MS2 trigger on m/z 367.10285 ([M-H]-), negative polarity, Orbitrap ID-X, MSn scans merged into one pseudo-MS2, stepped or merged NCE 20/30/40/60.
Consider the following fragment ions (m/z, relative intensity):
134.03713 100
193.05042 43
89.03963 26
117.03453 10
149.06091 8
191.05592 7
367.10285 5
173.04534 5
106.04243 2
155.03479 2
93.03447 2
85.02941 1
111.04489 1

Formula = C17H20O9
Class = Alcohols and polyols
Name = 3-Feruloylquinic acid
Smiles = COc1cc(C=CC(=O)OC2CC(O)(C(=O)O)CC(O)C2O)ccc1O
Reported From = Coffea canephora, Artemisia annua, Prunus cerasus, Prunus avium, among others
